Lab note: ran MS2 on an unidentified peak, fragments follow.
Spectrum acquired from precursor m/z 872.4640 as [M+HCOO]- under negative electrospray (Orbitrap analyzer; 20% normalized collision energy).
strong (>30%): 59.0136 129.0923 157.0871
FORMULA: C42H69NO15
SMILES: COC1C(OC(C)=O)CC(=O)OC(C)CC=CC=CC(O)C(C)CC(CC=O)C1OC1OC(C)C(OC2CC(C)(O)C(OC(=O)CC(C)C)C(C)O2)C(N(C)C)C1O
NAME: josamycin
